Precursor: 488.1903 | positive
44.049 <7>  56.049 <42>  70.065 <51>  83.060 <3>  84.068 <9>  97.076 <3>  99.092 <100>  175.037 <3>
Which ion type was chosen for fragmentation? [M+H]+. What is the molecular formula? C24H24F3N5O3. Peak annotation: 175.037 C8H6F3O+, 99.092 C5H11N2+, 97.076 C5H9N2+, 84.068 C4H8N2+, 83.060 C4H7N2+, 70.065 C4H8N+, 56.049 C3H6N+, 44.049 C2H6N+. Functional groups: lactam; secondary amine; tertiary amine; benzene ring; piperazine; trifluoromethyl. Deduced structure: n1oc(-c2cc(C)c3c(c2)CN(Cc2ccc(OC(F)(F)F)cc2)C3=O)nc1CN1CCNCC1. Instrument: Orbitrap ID-X. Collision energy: 60% (normalized).
